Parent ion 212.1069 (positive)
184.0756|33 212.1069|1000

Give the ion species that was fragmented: [M+H-H2O]+
Possible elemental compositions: C14H15NO2 (-0.4 ppm), C5H17FN5O2P (-0.9 ppm), C6H17ClFN5O (-1.6 ppm); 6 CHNOPSFCl formulas within 5 ppm
Formula: C14H15NO2
Assign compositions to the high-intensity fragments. 184.0756 C12H10NO+
Neutral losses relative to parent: C2H4 (ethylene) to 184.0756
From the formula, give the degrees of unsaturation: 8
Which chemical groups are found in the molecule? carboxylic acid, benzene ring
Identify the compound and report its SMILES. CCn1cc(-c2ccccc2)c(C(=O)O)c1C
Instrument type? Orbitrap ID-X
Energy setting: 20% (normalized)
